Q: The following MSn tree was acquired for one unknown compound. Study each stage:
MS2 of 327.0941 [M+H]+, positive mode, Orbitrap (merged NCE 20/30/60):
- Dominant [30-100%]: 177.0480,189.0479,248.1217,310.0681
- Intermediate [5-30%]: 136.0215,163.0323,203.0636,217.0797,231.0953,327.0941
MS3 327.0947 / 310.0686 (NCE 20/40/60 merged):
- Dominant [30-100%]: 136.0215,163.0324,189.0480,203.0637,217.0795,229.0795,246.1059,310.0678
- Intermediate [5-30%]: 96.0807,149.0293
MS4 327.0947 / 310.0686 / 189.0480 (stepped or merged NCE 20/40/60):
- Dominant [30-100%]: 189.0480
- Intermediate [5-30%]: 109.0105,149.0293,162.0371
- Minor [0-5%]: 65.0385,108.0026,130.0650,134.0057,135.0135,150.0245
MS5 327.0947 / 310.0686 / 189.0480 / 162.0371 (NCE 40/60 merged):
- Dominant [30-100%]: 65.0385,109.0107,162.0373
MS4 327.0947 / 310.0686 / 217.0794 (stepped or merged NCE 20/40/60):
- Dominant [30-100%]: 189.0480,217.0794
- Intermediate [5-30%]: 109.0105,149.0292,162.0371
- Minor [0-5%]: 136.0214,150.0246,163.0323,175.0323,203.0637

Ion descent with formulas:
C13H19N4O2S2+, minus H3N gives C13H16N3O2S2+, minus C3H7NO2S gives C10H9N2S+, minus CHN gives C9H8NS+
C13H19N4O2S2+, minus H3N gives C13H16N3O2S2+, minus CH3NO2S gives C12H13N2S+
What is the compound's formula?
C13H18N4O2S2
Any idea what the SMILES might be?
NS(=O)(=O)NCC1CCCN(c2nc3ccccc3s2)C1
